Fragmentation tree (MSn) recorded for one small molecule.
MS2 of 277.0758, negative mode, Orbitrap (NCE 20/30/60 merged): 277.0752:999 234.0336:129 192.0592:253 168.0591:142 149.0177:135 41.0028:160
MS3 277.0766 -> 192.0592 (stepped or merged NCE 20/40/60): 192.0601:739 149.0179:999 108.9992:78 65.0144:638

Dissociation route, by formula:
C12H13N4O2S- -(C3H3NO2)-> C9H10N3S-
adduct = [M-H]-
formula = C12H14N4O2S
smiles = Cc1cc(C(=O)Nc2nc3c(s2)CN(C)CC3)on1
